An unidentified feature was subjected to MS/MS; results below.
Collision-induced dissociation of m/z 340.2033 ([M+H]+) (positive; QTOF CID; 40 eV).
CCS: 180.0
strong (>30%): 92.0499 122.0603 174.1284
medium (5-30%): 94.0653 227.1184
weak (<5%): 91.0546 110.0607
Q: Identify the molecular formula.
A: C20H25N3O2
Q: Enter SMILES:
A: COc1ncccc1CNC(C(=O)N1CCCCC1)c1ccccc1
